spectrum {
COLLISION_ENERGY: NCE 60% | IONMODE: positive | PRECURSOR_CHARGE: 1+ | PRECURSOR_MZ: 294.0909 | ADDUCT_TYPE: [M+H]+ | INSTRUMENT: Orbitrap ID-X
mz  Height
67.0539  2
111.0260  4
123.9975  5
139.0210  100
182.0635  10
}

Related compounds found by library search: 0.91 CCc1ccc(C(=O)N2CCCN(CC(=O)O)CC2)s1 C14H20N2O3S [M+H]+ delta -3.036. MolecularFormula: C13H15N3O3S. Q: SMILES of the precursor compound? CCc1ccc(C(=O)NCCn2cnc(C(=O)O)c2)s1. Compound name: 1-{2-[(5-ethylthiophen-2-yl)formamido]ethyl}-1H-imidazole-4-carboxylic acid.
